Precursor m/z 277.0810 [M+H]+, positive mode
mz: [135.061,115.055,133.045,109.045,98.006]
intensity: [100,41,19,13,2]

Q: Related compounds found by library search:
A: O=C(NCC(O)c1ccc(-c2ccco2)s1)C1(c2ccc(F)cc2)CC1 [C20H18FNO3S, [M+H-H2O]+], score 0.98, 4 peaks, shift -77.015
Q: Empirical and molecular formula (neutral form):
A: C14H13FN2OS
Q: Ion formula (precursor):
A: C14H14FN2OS+
Q: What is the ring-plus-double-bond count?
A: 9
Q: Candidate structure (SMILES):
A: O=C(NCc1nccs1)C1(c2ccc(F)cc2)CC1
Q: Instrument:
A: Bruker timsTOF Pro 2
Q: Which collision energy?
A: 40 eV
Q: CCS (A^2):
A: 163.7
